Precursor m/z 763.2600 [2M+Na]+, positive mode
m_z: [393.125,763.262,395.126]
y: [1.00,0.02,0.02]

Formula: C20H22N2O3S
Rdbe: 11
Instrument: Bruker timsTOF Pro 2
Collision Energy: 20 eV
Ccs: 271.8
